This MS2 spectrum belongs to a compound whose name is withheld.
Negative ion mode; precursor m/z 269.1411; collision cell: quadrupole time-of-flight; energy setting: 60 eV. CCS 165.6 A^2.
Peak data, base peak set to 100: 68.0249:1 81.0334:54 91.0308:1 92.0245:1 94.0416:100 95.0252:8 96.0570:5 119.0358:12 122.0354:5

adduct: [M-H]-
formula: C15H18N4O
smiles: O=C(CCc1nnc[nH]1)NC(c1ccccc1)C1CC1
